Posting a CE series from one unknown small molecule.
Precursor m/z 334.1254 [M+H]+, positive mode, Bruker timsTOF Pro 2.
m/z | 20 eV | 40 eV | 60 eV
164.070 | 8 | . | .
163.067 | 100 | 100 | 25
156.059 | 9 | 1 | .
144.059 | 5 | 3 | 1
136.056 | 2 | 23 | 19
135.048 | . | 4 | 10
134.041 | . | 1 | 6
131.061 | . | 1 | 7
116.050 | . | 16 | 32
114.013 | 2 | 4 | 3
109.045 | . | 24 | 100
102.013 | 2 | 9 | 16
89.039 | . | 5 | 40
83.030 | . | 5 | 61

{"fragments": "109.045 C7H6F+, 102.013 C2H4N3S+, 89.039 C7H5+", "formula": "C14H16FN7S", "smiles": "Cc1ccc(F)c(-n2nnnc2CSc2nncn2C(C)C)c1"}
